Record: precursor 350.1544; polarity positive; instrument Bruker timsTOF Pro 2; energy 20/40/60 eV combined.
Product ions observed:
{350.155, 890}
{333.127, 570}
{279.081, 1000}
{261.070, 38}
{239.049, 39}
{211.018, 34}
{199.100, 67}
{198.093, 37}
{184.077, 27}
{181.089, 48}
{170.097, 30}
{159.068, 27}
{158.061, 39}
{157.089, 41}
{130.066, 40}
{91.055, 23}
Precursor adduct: [M+H]+. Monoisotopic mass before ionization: 349.1460. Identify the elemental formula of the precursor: C17H24N3O3S+. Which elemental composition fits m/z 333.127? C17H21N2O3S+. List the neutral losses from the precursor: H3N (ammonia) to 333.127. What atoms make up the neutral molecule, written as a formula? C17H23N3O3S. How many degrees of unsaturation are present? 8. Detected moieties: amide, aniline nitrogen, sulfonamide, benzene ring, piperidine. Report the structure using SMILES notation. NC(=O)c1cc(S(N)(=O)=O)ccc1N1CCCC2(CC=CCC2)C1.
